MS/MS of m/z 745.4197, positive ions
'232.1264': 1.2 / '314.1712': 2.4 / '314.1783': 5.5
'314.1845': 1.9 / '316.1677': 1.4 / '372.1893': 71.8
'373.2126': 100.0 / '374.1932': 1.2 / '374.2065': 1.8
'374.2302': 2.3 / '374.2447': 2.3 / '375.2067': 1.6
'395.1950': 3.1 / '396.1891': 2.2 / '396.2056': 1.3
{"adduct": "[2M+H]+", "neutral_mass": "372.2049", "formula": "C21H28N2O4", "fragments": "373.2126 C21H29N2O4+", "instrument": "Bruker timsTOF Pro 2", "collision_energy": "40 eV", "ccs": "266.6"}
